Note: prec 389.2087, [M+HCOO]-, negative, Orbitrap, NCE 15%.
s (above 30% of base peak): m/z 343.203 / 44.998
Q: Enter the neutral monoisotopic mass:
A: 344.2100
Q: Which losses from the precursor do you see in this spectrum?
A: CH2O2 (formic acid from the adduct) to 343.203
Q: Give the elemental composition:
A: C20H28N2O3
Q: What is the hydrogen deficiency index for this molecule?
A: 8
Q: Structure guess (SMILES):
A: CCc1cccc2c1OCCC2NC(=O)C1(NC(C)=O)CCCCC1
